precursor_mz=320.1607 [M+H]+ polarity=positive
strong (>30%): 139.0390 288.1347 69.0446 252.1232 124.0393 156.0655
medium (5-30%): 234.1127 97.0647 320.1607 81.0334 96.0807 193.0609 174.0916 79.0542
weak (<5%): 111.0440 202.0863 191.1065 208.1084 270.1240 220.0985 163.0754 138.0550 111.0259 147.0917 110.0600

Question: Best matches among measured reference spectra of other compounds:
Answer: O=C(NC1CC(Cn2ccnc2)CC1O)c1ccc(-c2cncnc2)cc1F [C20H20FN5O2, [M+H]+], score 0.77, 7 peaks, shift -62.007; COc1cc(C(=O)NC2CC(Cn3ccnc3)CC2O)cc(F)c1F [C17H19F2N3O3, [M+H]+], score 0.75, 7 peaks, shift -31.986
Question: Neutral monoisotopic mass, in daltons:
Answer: 319.1532
Question: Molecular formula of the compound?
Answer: C16H21N3O4
Question: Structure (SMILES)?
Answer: COCc1ccc(C(=O)NC2CC(Cn3ccnc3)CC2O)o1
Question: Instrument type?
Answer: Orbitrap ID-X
Question: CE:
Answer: NCE 30%
